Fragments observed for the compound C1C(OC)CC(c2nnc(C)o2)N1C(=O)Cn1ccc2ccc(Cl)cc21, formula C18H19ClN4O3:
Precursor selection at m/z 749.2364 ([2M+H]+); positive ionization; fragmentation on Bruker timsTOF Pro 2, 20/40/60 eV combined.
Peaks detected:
MZ | 100.077 | 155.083 | 164.027 | 196.108 | 263.095 | 375.122
I(rel) | 4 | 3 | 55 | 44 | 12 | 100
assignment | C5H10NO+ | C7H11N2O2+ | C9H7ClN+ | C9H14N3O2+ | C14H16ClN2O+ | C18H20ClN4O3+
